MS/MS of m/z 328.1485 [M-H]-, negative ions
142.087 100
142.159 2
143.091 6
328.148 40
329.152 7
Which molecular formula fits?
C15H21F2N3O3
What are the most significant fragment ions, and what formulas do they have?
142.087 C7H12NO2-
Proposed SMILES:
Cc1nn(C(F)F)c(C)c1CC(=O)NC1(C(=O)O)CCCCC1
Record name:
1-{2-[1-(difluoromethyl)-3,5-dimethyl-1H-pyrazol-4-yl]acetamido}cyclohexane-1-carboxylic acid
MS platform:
Bruker timsTOF Pro 2
Energy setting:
20 eV
Collision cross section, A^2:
178.8
